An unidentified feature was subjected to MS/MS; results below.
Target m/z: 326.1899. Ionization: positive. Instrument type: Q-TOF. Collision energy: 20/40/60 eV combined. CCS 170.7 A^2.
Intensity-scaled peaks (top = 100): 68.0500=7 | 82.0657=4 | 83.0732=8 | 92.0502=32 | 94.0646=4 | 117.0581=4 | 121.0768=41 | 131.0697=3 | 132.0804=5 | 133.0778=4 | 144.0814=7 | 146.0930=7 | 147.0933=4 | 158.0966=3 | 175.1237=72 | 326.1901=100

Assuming [M+H]+, subtracting the adduct gives 326.1899 - 1.0073 = 325.1826 Da for the neutral.
Formula: C16H27N3O2S, +0.7 ppm, RDBE 5 (one of 25 candidates at 10 ppm).
Taking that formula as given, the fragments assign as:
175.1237 C11H15N2+, loss of C5H13NO2S
144.0814 C10H10N+, loss of C6H18N2O2S
132.0804 C9H10N+, loss of C7H18N2O2S
121.0768 C7H9N2+, loss of C9H19NO2S
92.0502 C6H6N+, loss of C10H22N2O2S
83.0732 C5H9N+, loss of C11H19N2O2S
68.0500 C4H6N+, loss of C12H22N2O2S
Interpreted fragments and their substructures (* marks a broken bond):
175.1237 *C1CCN(Cc2ccccn2)CC1
92.0502 *Cc1ccccn1
83.0732 *C1CCN(*)CC1
68.0500 *NCC(*)(C)C
We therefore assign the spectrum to CC(C)(CNC1CCN(Cc2ccccn2)CC1)S(C)(=O)=O, a compound of formula C16H27N3O2S.
